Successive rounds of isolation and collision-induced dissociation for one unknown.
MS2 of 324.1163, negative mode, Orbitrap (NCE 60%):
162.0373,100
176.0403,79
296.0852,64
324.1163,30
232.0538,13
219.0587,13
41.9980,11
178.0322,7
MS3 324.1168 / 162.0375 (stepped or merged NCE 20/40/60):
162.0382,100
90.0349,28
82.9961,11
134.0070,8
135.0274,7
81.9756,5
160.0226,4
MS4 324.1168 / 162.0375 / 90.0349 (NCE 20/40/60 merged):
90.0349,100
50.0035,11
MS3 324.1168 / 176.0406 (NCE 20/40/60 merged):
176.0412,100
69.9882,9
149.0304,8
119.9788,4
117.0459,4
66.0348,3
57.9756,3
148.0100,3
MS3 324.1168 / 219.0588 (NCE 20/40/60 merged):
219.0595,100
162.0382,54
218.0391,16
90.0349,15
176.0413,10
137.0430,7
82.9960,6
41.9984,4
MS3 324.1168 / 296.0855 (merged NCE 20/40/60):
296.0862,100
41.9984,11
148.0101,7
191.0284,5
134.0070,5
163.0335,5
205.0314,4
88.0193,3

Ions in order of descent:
C18H18N3OS-, minus C9H10NO gives C9H8N2S-
C18H18N3OS-, minus C7H7N gives C11H11N2OS-
C18H18N3OS-, minus C2H4 gives C16H14N3OS-
adduct	[M-H]-
formula	C18H19N3OS
smiles	Cn1c(NCc2ccccc2)nc2sc3c(c2c1=O)CCCC3
